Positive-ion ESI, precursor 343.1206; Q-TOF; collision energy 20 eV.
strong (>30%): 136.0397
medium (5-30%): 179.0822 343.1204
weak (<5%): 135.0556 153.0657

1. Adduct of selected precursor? [M+H]+
2. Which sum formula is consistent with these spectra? C17H15FN4O3
3. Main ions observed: 136.0397 C7H6NO2+
4. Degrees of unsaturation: 12
5. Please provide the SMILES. Cc1ccc(C(=O)NC(C)c2nc(-c3cccc(F)c3)no2)c(=O)[nH]1
